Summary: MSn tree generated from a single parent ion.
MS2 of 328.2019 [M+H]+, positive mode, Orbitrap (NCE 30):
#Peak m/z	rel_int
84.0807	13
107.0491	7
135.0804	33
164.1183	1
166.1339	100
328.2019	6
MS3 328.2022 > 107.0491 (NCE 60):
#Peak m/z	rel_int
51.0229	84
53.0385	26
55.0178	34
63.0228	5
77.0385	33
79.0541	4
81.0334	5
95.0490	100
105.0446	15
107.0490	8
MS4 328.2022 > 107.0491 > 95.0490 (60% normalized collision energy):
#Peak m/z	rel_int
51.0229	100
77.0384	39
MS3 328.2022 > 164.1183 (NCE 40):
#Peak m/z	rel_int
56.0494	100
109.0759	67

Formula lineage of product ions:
C19H26N3O2+ -(C12H19N3O)-> C7H7O+ -(C)-> C6H7O+
C19H26N3O2+ -(C10H12O2)-> C9H14N3+
Q: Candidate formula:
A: C19H25N3O2
Q: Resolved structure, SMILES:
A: CCOc1ccc(CC(=O)N2CCC(c3ccnn3C)CC2)cc1
